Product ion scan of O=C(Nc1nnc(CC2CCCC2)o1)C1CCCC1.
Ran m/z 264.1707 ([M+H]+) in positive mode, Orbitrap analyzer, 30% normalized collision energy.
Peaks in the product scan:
moz = [168.113,69.070,151.086,97.065,67.054]
abundance = [100.0,37.1,6.2,3.7,2.1]
